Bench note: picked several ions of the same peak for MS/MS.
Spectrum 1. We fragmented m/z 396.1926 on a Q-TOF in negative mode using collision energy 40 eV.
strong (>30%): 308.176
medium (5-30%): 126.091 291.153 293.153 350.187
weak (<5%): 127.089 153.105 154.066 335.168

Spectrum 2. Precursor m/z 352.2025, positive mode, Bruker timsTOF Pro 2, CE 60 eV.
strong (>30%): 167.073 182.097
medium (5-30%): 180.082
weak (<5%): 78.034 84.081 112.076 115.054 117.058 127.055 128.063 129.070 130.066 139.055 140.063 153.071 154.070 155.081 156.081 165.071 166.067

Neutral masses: 351.1944 from 396.1926 as [M+HCOO]-; 351.1952 from 352.2025 as [M+H]+.
1. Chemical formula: C21H25N3O2
2. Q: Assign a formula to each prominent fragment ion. from the [M+HCOO]- precursor, 350.187 C21H24N3O2-, 308.176 C19H22N3O-, 291.153 C19H19N2O-, 126.091 C7H12NO-
3. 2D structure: CC(=O)N1CCC(C(=O)NC(C)c2ccc(-c3cccnc3)cc2)CC1
